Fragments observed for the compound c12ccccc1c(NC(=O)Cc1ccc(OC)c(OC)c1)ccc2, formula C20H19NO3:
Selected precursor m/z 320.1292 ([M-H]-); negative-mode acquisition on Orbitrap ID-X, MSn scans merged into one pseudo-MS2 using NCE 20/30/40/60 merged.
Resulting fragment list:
121.029 1.000 [C7H5O2-]
136.052 0.453 [C8H8O2-]
93.035 0.433 [C6H5O-]
320.129 0.324 [C20H18NO3-]
123.009 0.085
142.066 0.079 [C10H8N-]
95.014 0.070
41.003 0.063 [C2HO-]
65.003 0.024
100.003 0.022
